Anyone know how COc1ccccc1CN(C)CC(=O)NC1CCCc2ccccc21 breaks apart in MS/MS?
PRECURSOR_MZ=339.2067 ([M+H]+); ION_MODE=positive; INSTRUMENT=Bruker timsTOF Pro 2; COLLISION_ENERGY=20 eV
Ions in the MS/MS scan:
mz = [91.0544, 121.0653, 131.0860, 164.1074, 209.1292, 251.1425, 339.2073];
intensity = [6, 100, 8, 7, 13, 2, 62];
assignment = ["C7H7+", "C8H9O+", "C10H11+", "C10H14NO+", "C11H17N2O2+", "", "C21H27N2O2+"]
